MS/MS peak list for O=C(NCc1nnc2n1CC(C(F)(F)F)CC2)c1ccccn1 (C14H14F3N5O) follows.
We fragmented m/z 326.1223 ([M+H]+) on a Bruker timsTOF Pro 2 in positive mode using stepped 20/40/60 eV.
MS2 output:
78.034 35 C5H4N+
106.030 12 C6H4NO+
130.047 10
192.075 11 C7H9F3N3+
204.075 68 C8H9F3N3+
326.123 100 C14H15F3N5O+
